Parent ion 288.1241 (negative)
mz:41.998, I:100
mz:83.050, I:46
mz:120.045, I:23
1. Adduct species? [M-H]-
2. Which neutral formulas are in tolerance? C16H19NO4 (-0.1 ppm), C9H19N7O2S (-2.5 ppm), C10H20N5O3P (+3.5 ppm), C11H19F4NO3 (+4.4 ppm), C17H15N5 (-4.7 ppm); 13 CHNOPSFCl formulas within 5 ppm
3. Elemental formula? C16H19NO4
4. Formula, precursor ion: C16H18NO4-
5. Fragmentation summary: 120.045 C7H6NO-, 83.050 C5H7O-, 41.998 CNO-
6. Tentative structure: CCOC1CC2(C1)CC2NC(=O)c1cccc(C(=O)O)c1
7. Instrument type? Orbitrap ID-X
8. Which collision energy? NCE 60
